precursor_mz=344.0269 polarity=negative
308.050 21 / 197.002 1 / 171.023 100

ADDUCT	[M+Cl]-
FORMULA	C13H12FN3O3S
CLASS	Benzenesulfonamides
SMILES	NS(=O)(=O)c1ccc(NC(=O)Nc2ccc(F)cc2)cc1
INSTRUMENT	Orbitrap ID-X
COLLISION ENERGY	NCE 20
